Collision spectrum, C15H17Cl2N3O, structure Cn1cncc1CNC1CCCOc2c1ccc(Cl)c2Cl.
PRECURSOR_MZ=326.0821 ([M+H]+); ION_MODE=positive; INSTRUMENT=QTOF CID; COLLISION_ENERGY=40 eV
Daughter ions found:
m/z	intensity
83.060	1000
95.061	41
179.026	45
180.034	108
215.003	88
326.083	50
CCS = 164.3
